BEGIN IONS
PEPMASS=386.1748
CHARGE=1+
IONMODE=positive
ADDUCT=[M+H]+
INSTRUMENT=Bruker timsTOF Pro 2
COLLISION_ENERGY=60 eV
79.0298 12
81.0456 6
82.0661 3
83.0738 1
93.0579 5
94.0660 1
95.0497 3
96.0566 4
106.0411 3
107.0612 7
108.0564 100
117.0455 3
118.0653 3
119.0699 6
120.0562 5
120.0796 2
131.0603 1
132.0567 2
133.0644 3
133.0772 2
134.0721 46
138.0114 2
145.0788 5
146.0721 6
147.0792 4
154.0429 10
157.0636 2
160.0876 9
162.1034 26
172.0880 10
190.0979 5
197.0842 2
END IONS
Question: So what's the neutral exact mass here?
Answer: 385.1669
Question: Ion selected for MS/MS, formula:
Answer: C20H25ClN5O+
Question: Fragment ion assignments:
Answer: 162.1034 C9H12N3+; 160.0876 C9H10N3+; 154.0429 C8H9ClN+; 146.0721 C8H8N3+; 134.0721 C7H8N3+; 108.0564 C5H6N3+; 107.0612 C6H7N2+; 79.0298 C4H3N2+
Question: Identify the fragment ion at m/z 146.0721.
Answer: C8H8N3+
Question: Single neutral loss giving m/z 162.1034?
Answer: C11H13ClN2O
Question: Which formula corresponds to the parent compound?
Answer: C20H24ClN5O
Question: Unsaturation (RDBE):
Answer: 11
Question: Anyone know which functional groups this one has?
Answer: amide, aniline nitrogen, benzene ring, piperidine, piperazine, aryl chloride
Question: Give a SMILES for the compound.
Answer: c1nccnc1N1CCC(C(=O)N2CCN(c3ccc(Cl)cc3)CC2)CC1
